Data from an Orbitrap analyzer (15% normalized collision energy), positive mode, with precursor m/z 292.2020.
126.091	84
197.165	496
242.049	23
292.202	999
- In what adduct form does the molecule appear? [M+H]+
- What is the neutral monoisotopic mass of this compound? 291.1947
- Which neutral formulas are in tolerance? C16H25N3O2 (+0.2 ppm), C9H25N9S (-2.2 ppm), C11H26ClN7 (+3.1 ppm), C13H26FN3O3 (-3.8 ppm)
- What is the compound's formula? C16H25N3O2
- Fragment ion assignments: 197.165 C11H21N2O+; 126.091 C7H12NO+
- What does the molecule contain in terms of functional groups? amide; tertiary amine; pyridine; pyrrolidine
- Report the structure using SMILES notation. CC(C)(CNC(=O)CCn1ccccc1=O)N1CCCC1
- Compound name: N-[2-methyl-2-(pyrrolidin-1-yl)propyl]-3-(2-oxo-1,2-dihydropyridin-1-yl)propanamide
